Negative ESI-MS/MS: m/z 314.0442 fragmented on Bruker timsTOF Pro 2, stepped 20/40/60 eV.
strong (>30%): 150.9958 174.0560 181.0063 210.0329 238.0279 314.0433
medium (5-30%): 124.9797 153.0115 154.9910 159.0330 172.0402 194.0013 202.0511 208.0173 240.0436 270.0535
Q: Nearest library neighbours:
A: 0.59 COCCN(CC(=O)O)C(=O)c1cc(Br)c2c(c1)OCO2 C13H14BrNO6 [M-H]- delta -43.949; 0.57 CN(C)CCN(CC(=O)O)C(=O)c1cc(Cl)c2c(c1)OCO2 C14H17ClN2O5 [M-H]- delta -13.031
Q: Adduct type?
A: [M-H]-
Q: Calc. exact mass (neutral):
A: 315.0510
Q: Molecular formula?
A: C13H14ClNO6
Q: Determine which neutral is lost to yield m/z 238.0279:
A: C2H4O3
Q: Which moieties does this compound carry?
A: carboxylic acid, amide, methoxy, benzene ring, aryl chloride
Q: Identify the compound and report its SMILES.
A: C(C(=O)O)N(CCOC)C(=O)c1cc(Cl)c2c(c1)OCO2
Q: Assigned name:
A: 2-[1-(7-chloro-1,3-dioxaindan-5-yl)-N-(2-methoxyethyl)formamido]acetic acid
